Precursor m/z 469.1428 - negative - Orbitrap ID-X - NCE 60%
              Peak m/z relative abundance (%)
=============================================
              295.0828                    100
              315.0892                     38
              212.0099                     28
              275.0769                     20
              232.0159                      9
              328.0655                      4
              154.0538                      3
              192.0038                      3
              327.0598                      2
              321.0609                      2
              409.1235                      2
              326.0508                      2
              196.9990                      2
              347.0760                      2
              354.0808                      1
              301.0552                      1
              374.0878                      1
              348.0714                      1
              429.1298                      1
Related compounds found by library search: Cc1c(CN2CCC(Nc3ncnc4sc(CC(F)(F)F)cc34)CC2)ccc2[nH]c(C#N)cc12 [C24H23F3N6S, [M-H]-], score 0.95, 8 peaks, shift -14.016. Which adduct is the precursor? [M-H]-. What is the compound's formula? C23H21F3N6S. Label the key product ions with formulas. 315.0892 C13H14F3N4S-, 295.0828 C13H13F2N4S-, 212.0099 C8H4F2N3S-. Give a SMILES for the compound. c1c(CC(F)(F)F)sc2ncnc(NC3CCN(Cc4ccc5[nH]c(C#N)cc5c4)CC3)c12.
